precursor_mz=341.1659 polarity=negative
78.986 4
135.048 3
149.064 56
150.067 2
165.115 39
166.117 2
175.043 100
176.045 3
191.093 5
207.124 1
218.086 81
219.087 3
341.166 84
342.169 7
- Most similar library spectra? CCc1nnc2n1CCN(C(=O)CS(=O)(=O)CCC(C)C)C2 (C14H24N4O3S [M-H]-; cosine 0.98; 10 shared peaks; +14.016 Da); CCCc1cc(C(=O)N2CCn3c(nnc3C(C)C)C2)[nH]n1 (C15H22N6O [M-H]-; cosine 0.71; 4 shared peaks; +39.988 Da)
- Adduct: [M-H]-
- Formula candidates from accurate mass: C15H26N4O3S (+1.8 ppm), C12H25ClF2N6O (-4.3 ppm), C15H26F4N2S (-6.2 ppm), C17H24F2N2O3 (-6.8 ppm); 46 CHNOPSFCl formulas within 10 ppm
- Molecular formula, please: C15H26N4O3S
- Main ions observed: 218.086 C9H16NO3S-; 175.043 C7H11O3S-; 149.064 C6H13O2S-
- Key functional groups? amide, sulfone
- Molecular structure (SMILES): CC(C)CCS(=O)(=O)CC(=O)N1CCn2c(nnc2C(C)C)C1
- Instrument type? Bruker timsTOF Pro 2
- Which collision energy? 20 eV
- CCS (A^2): 186.1
